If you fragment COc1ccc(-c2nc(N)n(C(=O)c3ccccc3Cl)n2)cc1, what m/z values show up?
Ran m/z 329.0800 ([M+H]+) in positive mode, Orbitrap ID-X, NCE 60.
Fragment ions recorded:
111.0439:2 129.0101:6 138.9945:100[C7H4ClO+] 139.0056:18
